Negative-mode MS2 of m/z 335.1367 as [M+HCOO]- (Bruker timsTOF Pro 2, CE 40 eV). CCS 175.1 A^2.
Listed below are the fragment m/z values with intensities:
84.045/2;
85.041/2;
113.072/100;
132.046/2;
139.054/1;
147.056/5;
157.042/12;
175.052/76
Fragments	175.052 C9H7N2O2-; 157.042 C9H5N2O-; 147.056 C8H7N2O-; 113.072 C5H9N2O-
Formula	C14H18N4O3
Rdbe	8
Smiles	NC(=O)c1cccc(CNC(=O)N2CCNC(=O)CC2)c1
Name	N-[(3-carbamoylphenyl)methyl]-5-oxo-1,4-diazepane-1-carboxamide
